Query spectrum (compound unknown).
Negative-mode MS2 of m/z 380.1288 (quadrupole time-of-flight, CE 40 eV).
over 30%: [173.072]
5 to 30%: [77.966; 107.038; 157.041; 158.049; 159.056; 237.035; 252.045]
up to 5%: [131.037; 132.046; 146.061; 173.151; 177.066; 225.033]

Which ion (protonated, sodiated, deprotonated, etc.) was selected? [M-H]-
What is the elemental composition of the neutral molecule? C17H23N3O5S
SMILES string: CCC(C)CC(NS(=O)(=O)c1cnn(-c2ccccc2OC)c1)C(=O)O
